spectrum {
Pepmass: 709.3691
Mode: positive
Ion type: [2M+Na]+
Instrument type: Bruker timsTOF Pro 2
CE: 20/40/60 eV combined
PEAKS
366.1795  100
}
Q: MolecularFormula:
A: C19H25N3O3
Q: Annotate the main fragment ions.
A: 366.1795 C19H25N3NaO3+
